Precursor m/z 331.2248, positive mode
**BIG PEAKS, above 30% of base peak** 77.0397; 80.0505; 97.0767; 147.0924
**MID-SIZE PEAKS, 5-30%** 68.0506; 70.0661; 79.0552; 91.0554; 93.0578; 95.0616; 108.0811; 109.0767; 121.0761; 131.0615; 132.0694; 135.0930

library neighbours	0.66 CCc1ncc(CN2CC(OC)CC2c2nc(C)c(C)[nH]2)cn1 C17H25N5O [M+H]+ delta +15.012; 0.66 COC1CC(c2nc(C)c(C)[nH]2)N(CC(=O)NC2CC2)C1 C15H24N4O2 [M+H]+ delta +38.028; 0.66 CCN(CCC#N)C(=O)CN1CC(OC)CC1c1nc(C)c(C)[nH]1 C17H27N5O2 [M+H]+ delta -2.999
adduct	[M+H]+
candidate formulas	C9H28ClFN10 (+1.3 ppm), C17H26N6O (+2.2 ppm), C15H31N4O2P (-2.8 ppm), C16H30N2O5 (+6.2 ppm); 17 CHNOPSFCl formulas within 10 ppm
formula	C17H26N6O
fragments	147.0924 C9H11N2+, 135.0930 C8H11N2+, 132.0694 C8H8N2+, 121.0761 C7H9N2+, 109.0767 C6H9N2+, 97.0767 C5H9N2+, 93.0578 C6H7N+, 80.0505 C5H6N+
groups	methoxy; tertiary amine; pyrrolidine; imidazole
smiles	COC1CC(c2nc(C)c(C)[nH]2)N(Cc2cn(CC3CC3)nn2)C1
instrument	Bruker timsTOF Pro 2
collision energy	60 eV
ccs	183.5
